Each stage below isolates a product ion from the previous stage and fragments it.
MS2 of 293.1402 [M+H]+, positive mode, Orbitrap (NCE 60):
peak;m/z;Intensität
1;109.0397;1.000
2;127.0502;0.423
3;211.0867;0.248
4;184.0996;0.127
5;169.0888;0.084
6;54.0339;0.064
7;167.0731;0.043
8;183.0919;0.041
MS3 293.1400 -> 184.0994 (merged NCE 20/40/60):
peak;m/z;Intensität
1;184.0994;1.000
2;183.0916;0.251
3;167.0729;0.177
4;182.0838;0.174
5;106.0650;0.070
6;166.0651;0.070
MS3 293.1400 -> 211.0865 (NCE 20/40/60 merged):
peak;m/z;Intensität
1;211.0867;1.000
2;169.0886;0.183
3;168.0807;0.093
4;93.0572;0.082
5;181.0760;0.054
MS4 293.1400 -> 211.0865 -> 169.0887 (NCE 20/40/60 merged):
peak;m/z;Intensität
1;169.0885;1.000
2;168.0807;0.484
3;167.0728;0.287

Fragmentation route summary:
C17H17N4O+ -(C5H5N2O)-> C12H12N2+
C17H17N4O+ -(C4H6N2)-> C13H11N2O+ -(CNO)-> C12H11N+
formula: C17H16N4O
smiles: Cn1ccc(C(=O)Nc2ccc(Cc3ccncc3)cc2)n1
